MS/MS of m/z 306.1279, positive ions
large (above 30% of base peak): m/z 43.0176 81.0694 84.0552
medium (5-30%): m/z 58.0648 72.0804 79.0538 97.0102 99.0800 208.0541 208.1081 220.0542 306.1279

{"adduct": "[M+H]+", "neutral_mass": "305.1198", "formula": "C15H19N3O2S", "precursor_ion": "C15H20N3O2S+", "fragments": "208.0541 C9H10N3OS+, 84.0552 C3H6N3+, 81.0694 C6H9+, 79.0538 C6H7+, 43.0176 C2H3O+", "groups": "amide, thiophene, pyrazole", "smiles": "O=C(Cc1ccsc1)Nc1cnn(CC2CCCCO2)c1", "instrument": "Orbitrap ID-X", "collision_energy": "45% (normalized)"}
